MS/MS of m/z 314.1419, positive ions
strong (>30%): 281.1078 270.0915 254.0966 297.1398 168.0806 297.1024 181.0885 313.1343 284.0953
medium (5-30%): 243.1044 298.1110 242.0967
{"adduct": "[M]+", "candidate_formulas": "C21H18N2O (+1.7 ppm), C11H16F2N8O (+3.0 ppm), C19H23O2P (-3.6 ppm); 21 CHNOPSFCl formulas within 5 ppm", "formula": "C21H18N2O", "groups": "lactam, aniline nitrogen, benzene ring", "smiles": "CN(C)c1ccc(C=C2C(=O)Nc3ccccc32)c2ccccc12", "name": "MAZ51", "instrument": "Orbitrap ID-X", "collision_energy": "60% (normalized)"}
